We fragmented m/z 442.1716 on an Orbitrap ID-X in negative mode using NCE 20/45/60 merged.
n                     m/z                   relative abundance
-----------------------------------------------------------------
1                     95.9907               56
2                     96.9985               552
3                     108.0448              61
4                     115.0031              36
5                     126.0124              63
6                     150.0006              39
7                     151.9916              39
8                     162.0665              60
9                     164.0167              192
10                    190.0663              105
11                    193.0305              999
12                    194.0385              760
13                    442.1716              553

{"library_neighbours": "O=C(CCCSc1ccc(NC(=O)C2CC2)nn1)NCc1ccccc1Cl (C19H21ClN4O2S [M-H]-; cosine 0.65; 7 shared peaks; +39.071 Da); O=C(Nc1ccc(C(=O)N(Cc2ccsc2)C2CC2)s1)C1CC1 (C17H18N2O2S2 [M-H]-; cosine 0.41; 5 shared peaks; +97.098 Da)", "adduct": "[M-H]-", "neutral_mass": "443.1791", "formula": "C22H26FN5O2S", "precursor_ion": "C22H25FN5O2S-", "fragments": "194.0385 C8H8N3OS-, 164.0167 C8H6NOS-, 96.9985 C4H3NS-", "smiles": "O=C(Nc1ccc(SCCCC(=O)N2CCN(c3ccccc3F)CC2)nn1)C1CC1"}
